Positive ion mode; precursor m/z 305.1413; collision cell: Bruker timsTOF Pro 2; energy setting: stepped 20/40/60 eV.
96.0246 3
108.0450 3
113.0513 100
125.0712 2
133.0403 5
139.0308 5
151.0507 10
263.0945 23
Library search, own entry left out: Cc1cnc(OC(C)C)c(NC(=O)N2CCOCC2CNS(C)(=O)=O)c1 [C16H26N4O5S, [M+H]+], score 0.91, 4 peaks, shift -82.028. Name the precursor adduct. [M+H]+. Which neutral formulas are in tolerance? C15H17FN4O2 (+1.5 ppm), C10H23F2N2O4P (-7.7 ppm), C9H22ClFN4O4 (+8.8 ppm); 35 CHNOPSFCl formulas within 10 ppm. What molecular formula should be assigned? C15H17FN4O2. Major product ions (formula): 263.0945 C12H12FN4O2+, 151.0507 C7H7N2O2+, 113.0513 C5H6FN2+. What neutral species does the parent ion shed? C3H6 (propene) to 263.0945. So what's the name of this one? 1-(3-fluoropyridin-4-yl)-3-{[6-(propan-2-yloxy)pyridin-3-yl]methyl}urea. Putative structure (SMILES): CC(C)Oc1ccc(CNC(=O)Nc2ccncc2F)cn1.
